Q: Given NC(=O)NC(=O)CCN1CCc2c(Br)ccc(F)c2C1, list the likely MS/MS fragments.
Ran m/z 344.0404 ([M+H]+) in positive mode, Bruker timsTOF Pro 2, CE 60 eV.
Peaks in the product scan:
- big peaks (over 30%): 134.053 [C9H7F+] 241.998 [C10H10BrFN+]
- mid-size peaks (5 to 30%): 136.069 [C9H9F+] 162.072 [C10H9FN+] 133.045 [C9H6F+] 200.971 [C8H7BrF+]
- small peaks (up to 5%): 148.056 [C9H7FN+] 239.980 [C10H8BrFN+] 213.979 [C9H8BrF+] 239.988 161.064 [C10H8FN+]
CCS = 169.4
